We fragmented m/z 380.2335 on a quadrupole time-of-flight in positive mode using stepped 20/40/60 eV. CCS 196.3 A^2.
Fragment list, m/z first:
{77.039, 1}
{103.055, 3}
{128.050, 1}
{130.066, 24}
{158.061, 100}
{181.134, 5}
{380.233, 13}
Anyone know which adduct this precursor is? [M+H]+
Neutral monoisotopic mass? 379.2260
What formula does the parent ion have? C23H30N3O2+
MS2 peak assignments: 181.134 C10H17N2O+, 158.061 C10H8NO+, 130.066 C9H8N+
Identify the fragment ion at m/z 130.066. C9H8N+
Neutral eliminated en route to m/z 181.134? C13H13NO
Determine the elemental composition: C23H29N3O2
What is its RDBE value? 11
Which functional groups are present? amide, benzene ring, indole, piperidine, pyrrolidine
Canonical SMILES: Cn1ccc2ccc(C(=O)N3CCC(C4CCN(C(=O)C5CC5)CC4)C3)cc21
Assigned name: 6-[3-(1-cyclopropanecarbonylpiperidin-4-yl)pyrrolidine-1-carbonyl]-1-methyl-1H-indole
